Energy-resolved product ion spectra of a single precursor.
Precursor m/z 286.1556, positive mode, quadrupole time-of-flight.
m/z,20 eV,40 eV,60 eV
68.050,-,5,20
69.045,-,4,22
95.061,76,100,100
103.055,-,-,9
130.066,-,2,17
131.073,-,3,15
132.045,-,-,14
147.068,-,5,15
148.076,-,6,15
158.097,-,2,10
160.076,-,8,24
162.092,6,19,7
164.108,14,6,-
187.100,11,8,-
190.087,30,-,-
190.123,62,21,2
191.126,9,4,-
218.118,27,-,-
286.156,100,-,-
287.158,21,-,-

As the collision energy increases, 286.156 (C16H20N3O2+) gives way to 95.061 (C5H7N2+) as the dominant ion.
1. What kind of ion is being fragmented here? [M+H]+
2. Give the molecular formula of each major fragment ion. 218.118 C13H16NO2+, 190.123 C12H16NO+, 190.087 C11H12NO2+, 187.100 C12H13NO+, 164.108 C10H14NO+, 162.092 C10H12NO+, 160.076 C10H10NO+, 158.097 C11H12N+
3. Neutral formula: C16H19N3O2
4. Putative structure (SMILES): COc1cccc2c1N(C(=O)C(C)n1cccn1)CCC2
